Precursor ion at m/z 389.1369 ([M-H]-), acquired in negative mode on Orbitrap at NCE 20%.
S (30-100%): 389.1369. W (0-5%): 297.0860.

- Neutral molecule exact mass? 390.1440
- What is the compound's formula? C20H18N6O3
- DBE: 15
- Annotation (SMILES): c1cncc(Cn2cc(NC(=O)c3ccc4c(=O)n(CC)c(=O)[nH]c4c3)cn2)c1
